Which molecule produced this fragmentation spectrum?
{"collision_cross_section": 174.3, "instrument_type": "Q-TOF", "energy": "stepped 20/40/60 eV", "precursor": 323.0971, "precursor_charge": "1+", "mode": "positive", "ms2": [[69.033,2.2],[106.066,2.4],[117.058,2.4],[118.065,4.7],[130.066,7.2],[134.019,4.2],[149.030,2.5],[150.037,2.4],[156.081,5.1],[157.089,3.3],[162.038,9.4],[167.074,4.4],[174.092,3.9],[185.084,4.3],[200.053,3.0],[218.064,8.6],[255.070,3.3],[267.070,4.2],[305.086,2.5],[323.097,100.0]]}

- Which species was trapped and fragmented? [M+H]+
- What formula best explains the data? C17H14N4OS
- Output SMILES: O=C1CCCN1c1cccc(-c2csc(-c3cnccn3)n2)c1
- Putative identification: 1-{3-[2-(pyrazin-2-yl)-1,3-thiazol-4-yl]phenyl}pyrrolidin-2-one
